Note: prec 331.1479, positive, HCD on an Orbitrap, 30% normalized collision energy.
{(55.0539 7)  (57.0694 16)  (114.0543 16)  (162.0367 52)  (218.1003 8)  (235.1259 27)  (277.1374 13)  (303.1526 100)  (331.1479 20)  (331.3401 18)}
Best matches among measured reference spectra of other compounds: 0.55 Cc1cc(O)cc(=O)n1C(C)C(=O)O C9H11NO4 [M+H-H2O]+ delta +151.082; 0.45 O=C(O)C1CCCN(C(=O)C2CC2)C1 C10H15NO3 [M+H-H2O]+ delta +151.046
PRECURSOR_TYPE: [M+H-H2O]+
Possible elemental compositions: C18H21F5O (-0.2 ppm), C26H20O (-0.7 ppm), C18H24N2O3S (+1.2 ppm), C17H26ClFO4 (+2.4 ppm), C14H28F3O2PS (+3.5 ppm); 36 CHNOPSFCl formulas within 5 ppm
Suggest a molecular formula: C18H24N2O3S
What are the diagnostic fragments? 57.0694 = butyl cation
Determine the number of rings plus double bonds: 8
Functional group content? carboxylic acid; amide; nitrile; thiophene
Structure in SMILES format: CC(C)(C)C1CCc2c(sc(NC(=O)CCCC(=O)O)c2C#N)C1
